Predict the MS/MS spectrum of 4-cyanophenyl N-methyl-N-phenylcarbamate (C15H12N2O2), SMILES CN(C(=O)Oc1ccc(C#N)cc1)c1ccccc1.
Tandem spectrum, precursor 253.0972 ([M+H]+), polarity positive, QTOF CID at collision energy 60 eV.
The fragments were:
119.0359 34 C7H5NO+
106.0653 295 C7H8N+
91.0422 78 C6H5N+
79.0543 119 C6H7+
77.0386 999 C6H5+
CCS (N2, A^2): 160.8
